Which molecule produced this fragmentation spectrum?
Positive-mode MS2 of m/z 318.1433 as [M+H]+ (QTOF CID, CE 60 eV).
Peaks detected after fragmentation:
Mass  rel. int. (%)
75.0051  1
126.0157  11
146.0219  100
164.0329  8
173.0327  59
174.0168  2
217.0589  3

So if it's [M+H]+, the molecule itself is 318.1433 - 1.0073 = 317.1360 Da.
Accurate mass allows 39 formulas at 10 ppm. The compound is C14H18F3N3O2 (+2.9 ppm, 6 rings plus double bonds).
How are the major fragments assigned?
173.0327 C7H4F3N2+, loss of C7H15NO2
146.0219 C6H3F3N+, loss of C8H16N2O2
Possible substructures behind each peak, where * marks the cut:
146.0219 *c1ccc(C(F)(F)F)cn1
Structure: c1nc(C(=O)NCCN2CCOCC2C)ccc1C(F)(F)F (C14H18F3N3O2).
